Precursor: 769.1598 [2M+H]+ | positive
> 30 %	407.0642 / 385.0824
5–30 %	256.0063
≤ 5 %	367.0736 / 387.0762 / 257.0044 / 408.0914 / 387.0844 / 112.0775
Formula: C17H15F3N2O3S
Name: (3S)-1-{2-[3-(trifluoromethyl)phenyl]-1,3-thiazole-4-carbonyl}piperidine-3-carboxylic acid
Smiles: O=C(O)C1CCCN(C(=O)c2csc(-c3cccc(C(F)(F)F)c3)n2)C1
Instrument: Bruker timsTOF Pro 2
Collision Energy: 20/40/60 eV combined
Ccs: 241.7
